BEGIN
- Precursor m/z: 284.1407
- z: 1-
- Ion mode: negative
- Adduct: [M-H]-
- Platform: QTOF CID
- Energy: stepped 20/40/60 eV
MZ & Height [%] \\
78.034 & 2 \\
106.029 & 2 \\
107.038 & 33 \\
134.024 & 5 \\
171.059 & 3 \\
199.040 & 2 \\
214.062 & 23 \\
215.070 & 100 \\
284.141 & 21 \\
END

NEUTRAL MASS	285.1477
PRECURSOR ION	C16H18N3O2-
FRAGMENTS	215.070 C11H9N3O2-; 214.062 C11H8N3O2-; 134.024 C7H4NO2-; 107.038 C6H5NO-
FORMULA	C16H19N3O2
RDBE	9
GROUPS	amide; benzene ring; pyrazole
SMILES	Cn1cc(C(=O)Nc2ccc(OC3CCCC3)cc2)cn1
